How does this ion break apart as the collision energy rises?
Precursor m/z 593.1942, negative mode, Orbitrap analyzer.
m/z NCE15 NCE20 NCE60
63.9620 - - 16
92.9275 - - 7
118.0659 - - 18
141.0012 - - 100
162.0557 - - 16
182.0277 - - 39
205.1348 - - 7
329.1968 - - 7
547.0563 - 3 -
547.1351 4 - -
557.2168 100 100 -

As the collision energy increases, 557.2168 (C26H33N6O6S-) gives way to 141.0012 (C6H5O2S-) as the dominant ion.
Ion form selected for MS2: [M+Cl]-
Interpreted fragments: 557.2168 C26H33N6O6S-; 162.0557 C9H8NO2-; 141.0012 C6H5O2S-; 118.0659 C8H8N-; 63.9620 O2S-
Empirical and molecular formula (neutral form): C26H34N6O6S
Structure, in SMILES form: NC(N)=NCCCCC(=O)Nc1ccc(CC(NC(=O)C2CCCN2S(=O)(=O)c2ccccc2)C(=O)O)cc1
